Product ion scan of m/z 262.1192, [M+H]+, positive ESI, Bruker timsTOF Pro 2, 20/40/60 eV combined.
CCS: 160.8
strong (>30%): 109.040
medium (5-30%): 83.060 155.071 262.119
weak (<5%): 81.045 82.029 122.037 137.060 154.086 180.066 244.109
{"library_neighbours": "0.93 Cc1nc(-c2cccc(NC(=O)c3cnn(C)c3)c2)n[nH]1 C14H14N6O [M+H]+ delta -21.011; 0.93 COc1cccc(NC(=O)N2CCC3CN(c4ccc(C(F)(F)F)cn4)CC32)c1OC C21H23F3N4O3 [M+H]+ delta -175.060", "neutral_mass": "261.1113", "formula": "C13H15N3O3", "smiles": "COc1cc(NC(=O)c2cnn(C)c2)cc(OC)c1"}
